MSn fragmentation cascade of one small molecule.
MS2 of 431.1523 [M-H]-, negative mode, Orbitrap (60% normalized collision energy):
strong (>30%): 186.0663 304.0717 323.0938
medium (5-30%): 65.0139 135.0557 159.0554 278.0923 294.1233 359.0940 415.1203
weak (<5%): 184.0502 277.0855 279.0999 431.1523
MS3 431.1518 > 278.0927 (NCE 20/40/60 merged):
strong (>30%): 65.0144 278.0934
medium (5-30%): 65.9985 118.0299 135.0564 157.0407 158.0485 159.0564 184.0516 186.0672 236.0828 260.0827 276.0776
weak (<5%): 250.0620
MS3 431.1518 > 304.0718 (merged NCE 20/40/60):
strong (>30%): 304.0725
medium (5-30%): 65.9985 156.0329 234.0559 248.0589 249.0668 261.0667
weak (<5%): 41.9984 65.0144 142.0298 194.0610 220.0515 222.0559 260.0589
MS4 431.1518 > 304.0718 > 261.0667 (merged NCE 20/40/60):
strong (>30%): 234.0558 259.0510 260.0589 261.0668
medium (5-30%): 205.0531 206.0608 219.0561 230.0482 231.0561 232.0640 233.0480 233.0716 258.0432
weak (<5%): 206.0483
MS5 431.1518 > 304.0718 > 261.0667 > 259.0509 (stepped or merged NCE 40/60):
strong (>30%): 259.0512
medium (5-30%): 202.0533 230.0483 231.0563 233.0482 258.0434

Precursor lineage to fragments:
C24H20FN4O3- -(C8H8FNO)-> C16H12N3O2-
C24H20FN4O3- -(C7H10FN)-> C17H10N3O3- -(CHNO)-> C16H9N2O2- -(H2)-> C16H7N2O2-
Which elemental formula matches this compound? C24H21FN4O3. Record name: N-(4-FLUOROPHENYL)-9-(4-METHOXYPHENYL)-8-OXO-4H,5H,6H,7H,8H,9H-PYRAZOLO[3,2-B]QUINAZOLINE-3-CARBOXAMIDE. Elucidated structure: COc1ccc(C2C3=C(CCCC3=O)Nc3c(C(=O)Nc4ccc(F)cc4)cnn32)cc1.
